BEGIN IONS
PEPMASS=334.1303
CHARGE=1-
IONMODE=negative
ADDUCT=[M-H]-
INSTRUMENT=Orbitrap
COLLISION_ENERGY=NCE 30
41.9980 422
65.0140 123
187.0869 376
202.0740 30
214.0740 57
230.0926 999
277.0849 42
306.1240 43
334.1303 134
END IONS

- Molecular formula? C18H17N5O2
- What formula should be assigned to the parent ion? C18H16N5O2-
- What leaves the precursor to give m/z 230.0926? C6H4N2
- Inferred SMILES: CCOc1cccc(-c2cc(C(=O)NN=Cc3cccnc3)[nH]n2)c1
